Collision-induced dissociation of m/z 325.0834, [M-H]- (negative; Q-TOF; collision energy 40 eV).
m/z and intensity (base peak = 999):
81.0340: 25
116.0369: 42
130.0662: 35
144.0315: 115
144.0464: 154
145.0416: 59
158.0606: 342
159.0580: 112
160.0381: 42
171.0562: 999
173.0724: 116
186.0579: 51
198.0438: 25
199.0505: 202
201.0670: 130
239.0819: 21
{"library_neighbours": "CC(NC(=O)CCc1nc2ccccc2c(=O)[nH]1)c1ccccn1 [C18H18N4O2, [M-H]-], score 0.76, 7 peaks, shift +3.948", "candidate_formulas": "C17H14N2O5 (+1.2 ppm), C10H14F4N6S (-9.2 ppm), C9H17Cl2FN8 (-9.4 ppm), C12H12F2N6O3 (-9.9 ppm); 76 CHNOPSFCl formulas within 10 ppm", "formula": "C17H14N2O5", "fragments": "201.0670 C11H9N2O2-, 173.0724 C10H9N2O-, 171.0562 C10H7N2O-, 159.0580 C9H7N2O-, 144.0464 C9H6NO-", "rdbe": "12", "groups": "carboxylic acid; lactam; benzene ring; furan", "name": "4-[(furan-2-yl)methyl]-1,5-dioxo-1H,2H,3H,3aH,4H,5H-pyrrolo[1,2-a]quinazoline-3a-carboxylic acid", "smiles": "O=C1c2ccccc2N2C(=O)CCC2(C(=O)O)N1Cc1ccco1"}
